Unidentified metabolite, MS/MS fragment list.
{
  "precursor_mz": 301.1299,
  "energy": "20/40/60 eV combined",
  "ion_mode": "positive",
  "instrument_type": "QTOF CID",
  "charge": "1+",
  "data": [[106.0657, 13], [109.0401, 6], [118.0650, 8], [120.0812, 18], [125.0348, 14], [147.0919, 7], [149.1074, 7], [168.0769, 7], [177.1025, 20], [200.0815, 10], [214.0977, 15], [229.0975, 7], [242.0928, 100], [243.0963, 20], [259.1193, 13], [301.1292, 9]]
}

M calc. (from [M+H]+): 301.1299 - 1.0073 = 300.1226 Da
How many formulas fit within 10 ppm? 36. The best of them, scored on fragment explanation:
C15H16N4O3 +1.3 ppm, 92%
C12H17FN4O4 -2.5 ppm, 83%
C10H17ClN8O +4.1 ppm, 88%
C9H17N8O2P +4.7 ppm, 92%
Tied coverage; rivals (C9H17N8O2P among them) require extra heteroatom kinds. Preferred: C15H16N4O3, +1.3 ppm, RDBE 10.
Candidate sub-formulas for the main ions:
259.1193 C13H15N4O2+, loss of C2H2O
242.0928 C13H12N3O2+, loss of C2H5NO
177.1025 C10H13N2O+, loss of C5H4N2O2
168.0769 C7H10N3O2+, loss of C8H7NO
149.1074 C9H13N2+, loss of C6H4N2O3
125.0348 C5H5N2O2+, loss of C10H12N2O
120.0812 C8H10N+, loss of C7H7N3O3
118.0650 C8H8N+, loss of C7H9N3O3
106.0657 C7H8N+, loss of C8H9N3O3
Substructures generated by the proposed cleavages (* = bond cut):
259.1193 *N(CCN(*)c1ccccc1)C(=O)Cc1nnc(C)o1
177.1025 *N1CCN(c2ccccc2)C(=O)C1
125.0348 *C(=O)Cc1nnc(C)o1
120.0812 *CCN(*)c1ccccc1
Assigned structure c1(CC(=O)N2CCN(c3ccccc3)C(=O)C2)nnc(C)o1; molecular formula C15H16N4O3.
